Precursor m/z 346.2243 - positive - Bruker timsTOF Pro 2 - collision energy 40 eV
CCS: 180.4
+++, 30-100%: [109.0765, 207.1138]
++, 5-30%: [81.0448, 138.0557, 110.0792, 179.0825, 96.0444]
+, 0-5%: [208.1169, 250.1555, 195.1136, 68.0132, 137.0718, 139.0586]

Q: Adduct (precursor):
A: [M+H]+
Q: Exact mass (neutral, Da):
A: 345.2165
Q: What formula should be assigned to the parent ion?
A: C18H28N5O2+
Q: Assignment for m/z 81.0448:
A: C4H5N2+
Q: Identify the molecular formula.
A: C18H27N5O2
Q: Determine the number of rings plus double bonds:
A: 8
Q: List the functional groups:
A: amide; tertiary amine; imidazole
Q: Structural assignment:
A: CCc1noc(C)c1C(=O)N1CCCN(Cc2nccn2CC)CC1
